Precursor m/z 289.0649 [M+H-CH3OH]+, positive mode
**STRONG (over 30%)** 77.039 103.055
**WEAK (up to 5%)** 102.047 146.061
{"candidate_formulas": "C15H16N2O4S (+2.4 ppm), C18H12F4O (+4.4 ppm), C11H16N2O9 (-5.4 ppm), C12H14F2N2O6 (+5.8 ppm), C9H21ClN2O6S (+9.2 ppm); 80 CHNOPSFCl formulas within 10 ppm", "formula": "C15H16N2O4S", "rdbe": "9", "smiles": "COC(C)(C(=O)NCc1nc(C(=O)O)cs1)c1ccccc1", "name": "2-[(2-methoxy-2-phenylpropanamido)methyl]-1,3-thiazole-4-carboxylic acid", "instrument": "Bruker timsTOF Pro 2", "collision_energy": "60 eV", "ccs": "166.3"}
